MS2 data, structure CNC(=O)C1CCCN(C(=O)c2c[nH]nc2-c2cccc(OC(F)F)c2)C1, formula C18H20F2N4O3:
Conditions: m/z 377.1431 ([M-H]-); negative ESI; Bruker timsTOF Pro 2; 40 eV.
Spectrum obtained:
m/z (Th): 327.1458 185.0348 202.0614 189.0472 209.0540 159.0566 377.1413 141.1036 214.0650 337.1280 201.0516 214.0571 357.1374 253.1147 358.1314
Intensity: 1.00 0.20 0.20 0.17 0.15 0.14 0.13 0.10 0.04 0.03 0.03 0.03 0.02 0.02 0.02
Collision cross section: 197.5
